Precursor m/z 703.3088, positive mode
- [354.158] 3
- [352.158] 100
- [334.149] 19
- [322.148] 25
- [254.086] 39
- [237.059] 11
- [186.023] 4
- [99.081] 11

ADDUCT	[2M+H]+
NEUTRAL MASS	351.1504
FORMULA	C18H25NO4S
PRECURSOR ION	C36H51N2O8S2+
FRAGMENTS	352.158 C18H26NO4S+; 322.148 C17H24NO3S+; 254.086 C12H16NO3S+; 237.059 C12H13O3S+; 99.081 C6H11O+
SMILES	O=C(NCC1(CCO)CC1)c1ccc(S(=O)(=O)C2CCCC2)cc1
INSTRUMENT	Bruker timsTOF Pro 2
COLLISION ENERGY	40 eV
CCS	263.5
